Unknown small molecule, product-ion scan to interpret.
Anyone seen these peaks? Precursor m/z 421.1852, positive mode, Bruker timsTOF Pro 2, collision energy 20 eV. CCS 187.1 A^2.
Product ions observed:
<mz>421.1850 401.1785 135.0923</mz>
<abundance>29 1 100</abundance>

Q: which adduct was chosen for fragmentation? [M+H]+. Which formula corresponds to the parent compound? C21H23F3N4O2. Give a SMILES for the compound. Cn1ncc2c1CCCC2NC(=O)C1CC(=O)N(Cc2cccc(C(F)(F)F)c2)C1.
